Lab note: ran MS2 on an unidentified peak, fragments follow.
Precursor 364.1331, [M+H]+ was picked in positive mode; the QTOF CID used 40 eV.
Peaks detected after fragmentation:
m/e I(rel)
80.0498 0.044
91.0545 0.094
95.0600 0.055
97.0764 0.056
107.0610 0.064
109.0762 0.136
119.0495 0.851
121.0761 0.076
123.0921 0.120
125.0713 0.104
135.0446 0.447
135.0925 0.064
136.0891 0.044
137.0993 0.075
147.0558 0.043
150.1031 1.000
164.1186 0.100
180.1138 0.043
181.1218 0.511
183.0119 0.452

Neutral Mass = 363.1253
Diagnostic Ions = 91.0545 = benzyl/tropylium
Formula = C17H21N3O4S
Smiles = CCn1cc(C2CN(S(=O)(=O)c3ccc4c(c3)CCO4)CCO2)cn1
Name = 4-(2,3-dihydro-1-benzofuran-5-sulfonyl)-2-(1-ethyl-1H-pyrazol-4-yl)morpholine
